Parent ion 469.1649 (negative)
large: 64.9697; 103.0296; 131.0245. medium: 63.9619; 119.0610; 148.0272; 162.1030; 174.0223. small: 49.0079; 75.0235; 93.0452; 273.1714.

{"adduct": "[M-H]-", "formula": "C22H26N6O4S", "fragments": "162.1030 C9H12N3-; 131.0245 C7H3N2O-; 103.0296 C6H3N2-; 64.9697 HO2S-; 63.9619 O2S-", "rdbe": "13", "smiles": "O=C(C1CCN(S(=O)(=O)c2ccc(-c3ccn[nH]3)o2)CC1)N1CCN(c2ccccn2)CC1", "name": "1-(1-{[5-(1H-PYRAZOL-5-YL)FURAN-2-YL]SULFONYL}PIPERIDINE-4-CARBONYL)-4-(PYRIDIN-2-YL)PIPERAZINE", "instrument": "Orbitrap ID-X", "collision_energy": "60% (normalized)"}
